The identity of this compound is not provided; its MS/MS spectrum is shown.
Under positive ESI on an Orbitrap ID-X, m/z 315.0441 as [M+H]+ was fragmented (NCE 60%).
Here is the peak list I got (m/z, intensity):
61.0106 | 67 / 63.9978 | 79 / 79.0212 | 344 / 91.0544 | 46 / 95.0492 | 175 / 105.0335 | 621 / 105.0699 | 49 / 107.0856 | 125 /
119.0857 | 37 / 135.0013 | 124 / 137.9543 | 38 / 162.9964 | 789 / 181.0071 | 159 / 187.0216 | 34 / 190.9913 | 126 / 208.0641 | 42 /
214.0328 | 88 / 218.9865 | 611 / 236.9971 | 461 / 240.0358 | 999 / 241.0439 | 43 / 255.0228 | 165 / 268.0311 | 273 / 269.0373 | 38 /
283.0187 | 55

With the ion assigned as [M+H]+, the free molecule has mass 315.0441 - 1.0073 = 314.0368.
Mass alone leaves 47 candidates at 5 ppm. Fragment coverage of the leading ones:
C12H11FN2O5S -1.4 ppm, 99%
C15H10N2O4S +2.2 ppm, 99%
C14H12ClFO5 +3.5 ppm, 88%
Candidate C15H10N2O4S preferred (+2.2 ppm, RDBE 12); candidates such as C12H11FN2O5S achieve the same coverage only with more heteroatom kinds.
Product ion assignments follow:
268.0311 C14H8N2O2S+, loss of CH3O2
240.0358 C13H8N2OS+, loss of C2H3O3
236.9971 C9H5N2O4S+, loss of benzene (C6H6)
218.9865 C9H3N2O3S+, loss of C6H8O
190.9913 C8H3N2O2S+, loss of C7H8O2
181.0071 C7H5N2O2S+, loss of C8H6O2
162.9964 C7H3N2OS+, loss of C8H8O3
135.0013 C6H3N2S+, loss of C9H8O4
105.0335 C7H5O+, loss of C8H6N2O3S; benzoyl
The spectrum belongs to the C15H10N2O4S compound Nc1c(C(=O)c2ccccc2)sc2[nH]c(=O)c(C(=O)O)cc12.
What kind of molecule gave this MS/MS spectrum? Organic oxygen compounds > Organooxygen compounds > Carbonyl compounds
